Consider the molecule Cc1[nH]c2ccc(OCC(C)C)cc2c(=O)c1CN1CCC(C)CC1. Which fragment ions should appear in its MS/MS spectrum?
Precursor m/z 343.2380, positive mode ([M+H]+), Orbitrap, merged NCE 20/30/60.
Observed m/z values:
+++, above 30% of base peak: 188.0706 [C11H10NO2+], 244.1331 [C15H18NO2+], 100.1119 [C6H14N+] | ++, 5-30%: 343.2376 [C21H31N2O2+], 160.0757 [C10H10NO+]
